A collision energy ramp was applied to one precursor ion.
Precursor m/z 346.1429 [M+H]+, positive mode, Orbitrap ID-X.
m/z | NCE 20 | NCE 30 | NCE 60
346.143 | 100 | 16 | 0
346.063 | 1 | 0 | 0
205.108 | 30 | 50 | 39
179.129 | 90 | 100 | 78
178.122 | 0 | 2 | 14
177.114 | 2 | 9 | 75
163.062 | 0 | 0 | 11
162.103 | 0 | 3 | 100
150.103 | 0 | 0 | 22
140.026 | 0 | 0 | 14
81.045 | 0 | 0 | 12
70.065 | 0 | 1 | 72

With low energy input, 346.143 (C17H21ClN5O+) is the prominent product ion; with high energy input, 162.103 (C9H12N3+) is.
1. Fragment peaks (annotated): 205.108 C10H13N4O+, 179.129 C9H15N4+, 177.114 C9H13N4+, 163.062 C7H7N4O+, 162.103 C9H12N3+, 150.103 C8H12N3+, 140.026 C7H7ClN+, 81.045 C4H5N2+
2. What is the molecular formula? C17H20ClN5O
3. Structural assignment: C(=O)(NCc1ccnc(N2CCCC2)n1)Nc1ccc(C)cc1Cl
